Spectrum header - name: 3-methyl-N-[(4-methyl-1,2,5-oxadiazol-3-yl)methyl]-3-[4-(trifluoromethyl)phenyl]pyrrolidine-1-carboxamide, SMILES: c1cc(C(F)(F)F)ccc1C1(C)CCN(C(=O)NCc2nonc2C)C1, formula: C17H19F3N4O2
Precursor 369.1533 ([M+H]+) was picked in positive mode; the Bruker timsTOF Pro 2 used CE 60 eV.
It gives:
129.070 25
145.045 17
159.043 100
165.052 95
173.063 26
185.058 64
213.084 15
228.100 17
CCS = 188.6
